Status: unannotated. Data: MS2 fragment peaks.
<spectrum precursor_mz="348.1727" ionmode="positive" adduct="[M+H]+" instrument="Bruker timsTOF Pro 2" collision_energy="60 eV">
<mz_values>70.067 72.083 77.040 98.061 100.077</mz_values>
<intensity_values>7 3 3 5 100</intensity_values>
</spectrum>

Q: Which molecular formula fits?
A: C18H22FN3O3
Q: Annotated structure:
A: OC1CCCC1C1COCCN1Cc1nc(-c2ccccc2F)no1
Q: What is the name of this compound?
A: 2-(4-{[3-(2-fluorophenyl)-1,2,4-oxadiazol-5-yl]methyl}morpholin-3-yl)cyclopentan-1-ol
